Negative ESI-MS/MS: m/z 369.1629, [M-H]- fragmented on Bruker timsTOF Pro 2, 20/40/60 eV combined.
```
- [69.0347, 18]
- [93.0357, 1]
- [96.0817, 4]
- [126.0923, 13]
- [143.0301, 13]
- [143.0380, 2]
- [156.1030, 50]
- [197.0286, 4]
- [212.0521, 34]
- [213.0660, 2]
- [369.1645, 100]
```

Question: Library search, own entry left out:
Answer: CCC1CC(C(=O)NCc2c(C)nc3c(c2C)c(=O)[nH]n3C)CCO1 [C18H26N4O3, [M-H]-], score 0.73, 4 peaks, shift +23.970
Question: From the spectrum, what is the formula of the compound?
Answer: C18H24F2N2O4
Question: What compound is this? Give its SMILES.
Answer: CC(NC(=O)N1CCOC2(CCOCC2)C1)c1ccc(OC(F)F)cc1
